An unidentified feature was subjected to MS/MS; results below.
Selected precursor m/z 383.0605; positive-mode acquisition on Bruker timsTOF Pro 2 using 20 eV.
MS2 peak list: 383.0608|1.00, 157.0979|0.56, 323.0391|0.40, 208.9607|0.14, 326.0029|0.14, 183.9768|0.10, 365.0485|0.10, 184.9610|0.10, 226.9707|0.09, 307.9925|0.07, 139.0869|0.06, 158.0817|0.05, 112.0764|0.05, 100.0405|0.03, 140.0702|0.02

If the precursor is [M+H]+, then M = 383.0605 - 1.0073 = 382.0532 Da.
Elemental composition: C16H19BrN2O4, +1.1 ppm, RDBE 8.
Fragment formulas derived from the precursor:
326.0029 C13H13BrNO4+, loss of C3H7N
323.0391 C14H16BrN2O2+, loss of acetic acid (C2H4O2)
208.9607 C9H6BrO+, loss of C7H14N2O3
183.9768 C7H7BrN+, loss of C9H13NO4
157.0979 C7H13N2O2+, loss of C9H7BrO2
Here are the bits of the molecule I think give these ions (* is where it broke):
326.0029 *C(=O)CC(*)C(=O)NC(CC(=O)O)c1cccc(Br)c1
323.0391 *C(NC(=O)C1CC(=O)N(CC)C1)c1cccc(Br)c1
208.9607 *C(=O)CC(*)c1cccc(Br)c1
183.9768 *NC(*)c1cccc(Br)c1
Spectrum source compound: CCN1CC(C(=O)NC(CC(=O)O)c2cccc(Br)c2)CC1=O, C16H19BrN2O4.
